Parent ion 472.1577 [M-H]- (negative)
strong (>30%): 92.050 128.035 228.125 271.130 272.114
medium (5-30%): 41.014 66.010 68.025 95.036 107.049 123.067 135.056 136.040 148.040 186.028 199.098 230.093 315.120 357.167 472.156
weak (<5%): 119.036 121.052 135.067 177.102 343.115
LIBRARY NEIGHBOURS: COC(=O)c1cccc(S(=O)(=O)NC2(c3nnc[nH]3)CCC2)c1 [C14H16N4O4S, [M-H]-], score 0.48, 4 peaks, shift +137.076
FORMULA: C20H23N7O7
FRAGMENTS: 128.035 C5H6NO3-, 95.036 C3H3N4-, 92.050 C6H6N-
CLASS: Pterins and derivatives
NP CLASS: Alkaloids > Pseudoalkaloids > pteridine alkaloids
SMILES: C(Nc1ccc(C(=O)NC(CCC(=O)O)C(=O)O)cc1)C1CNc2[nH]c(N)nc(=O)c2N1C=O
NAME: Calcium levofolinate
REPORTED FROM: Homo sapiens
INSTRUMENT: Orbitrap ID-X, MSn scans merged into one pseudo-MS2
COLLISION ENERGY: stepped or merged NCE 20/40/45/60
